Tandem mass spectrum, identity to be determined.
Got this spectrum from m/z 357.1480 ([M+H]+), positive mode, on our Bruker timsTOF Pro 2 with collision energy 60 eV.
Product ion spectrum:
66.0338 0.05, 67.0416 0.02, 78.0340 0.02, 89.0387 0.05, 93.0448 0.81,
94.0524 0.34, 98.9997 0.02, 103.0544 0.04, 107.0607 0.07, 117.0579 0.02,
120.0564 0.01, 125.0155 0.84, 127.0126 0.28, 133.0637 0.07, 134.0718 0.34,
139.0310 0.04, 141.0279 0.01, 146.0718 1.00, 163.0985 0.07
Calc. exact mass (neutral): 356.1404. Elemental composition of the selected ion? C19H22ClN4O+. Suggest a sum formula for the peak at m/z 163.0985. C8H11N4+. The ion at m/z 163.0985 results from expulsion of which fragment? C11H11ClO. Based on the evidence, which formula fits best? C19H21ClN4O. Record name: 2-(4-chlorophenyl)-3-methyl-N-(2-{[1,2,4]triazolo[4,3-a]pyridin-3-yl}ethyl)butanamide. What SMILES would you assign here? c1cc(C(C(=O)NCCc2nnc3ccccn23)C(C)C)ccc1Cl.
